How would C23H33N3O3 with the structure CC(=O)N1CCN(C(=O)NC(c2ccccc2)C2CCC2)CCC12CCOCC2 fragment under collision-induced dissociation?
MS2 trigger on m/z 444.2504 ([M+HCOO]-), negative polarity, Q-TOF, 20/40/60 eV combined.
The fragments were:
strong (>30%): 211.1462 398.2451
medium (5-30%): 110.0612
weak (<5%): 140.0707
